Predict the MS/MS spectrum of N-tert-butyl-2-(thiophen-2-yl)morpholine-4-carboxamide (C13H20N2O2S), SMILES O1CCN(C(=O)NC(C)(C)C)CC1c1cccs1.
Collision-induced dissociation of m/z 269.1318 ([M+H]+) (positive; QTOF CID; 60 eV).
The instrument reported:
30-100% at m/z 97.011,125.030,80.050.
5-30% at m/z 124.022,99.027,93.058,110.019,118.066,91.055,136.022,109.012,77.039.
